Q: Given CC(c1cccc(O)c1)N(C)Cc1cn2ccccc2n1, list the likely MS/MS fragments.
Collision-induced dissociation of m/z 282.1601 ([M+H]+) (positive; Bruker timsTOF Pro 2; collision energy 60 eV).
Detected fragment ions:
Major [30-100%]: m/z 77.0390 [C6H5+],105.0451,131.0607 [C8H7N2+]
Moderate [5-30%]: m/z 78.0352,91.0546 [C7H7+],93.0701 [C7H9+],103.0546 [C8H7+],121.0652 [C8H9O+]
Minor [0-5%]: m/z 102.0470 [C8H6+]
CCS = 168.3
